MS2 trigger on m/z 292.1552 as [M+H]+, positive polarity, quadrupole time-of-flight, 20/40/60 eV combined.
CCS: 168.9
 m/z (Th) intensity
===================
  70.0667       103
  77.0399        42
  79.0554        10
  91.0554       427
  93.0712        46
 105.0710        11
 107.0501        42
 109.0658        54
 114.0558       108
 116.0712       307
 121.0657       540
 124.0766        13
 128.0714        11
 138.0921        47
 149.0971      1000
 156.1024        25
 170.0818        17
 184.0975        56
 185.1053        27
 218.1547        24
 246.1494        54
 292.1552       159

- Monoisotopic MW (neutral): 291.1471
- Elemental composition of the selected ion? C16H22NO4+
- What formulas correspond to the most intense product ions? 149.0971 C10H13O+; 121.0657 C8H9O+; 91.0554 C7H7+
- formula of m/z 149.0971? C10H13O+
- m/z 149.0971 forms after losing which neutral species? C6H9NO3
- Which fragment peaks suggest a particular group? 70.0667 = pyrrolinium (proline/pyrrolidine immonium)
- Formula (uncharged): C16H21NO4
- What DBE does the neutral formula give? 7
- What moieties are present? carboxylic acid; amide; benzene ring; pyrrolidine
- SMILES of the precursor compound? CCC(Oc1cccc(C)c1)C(=O)N1CCCC1C(=O)O
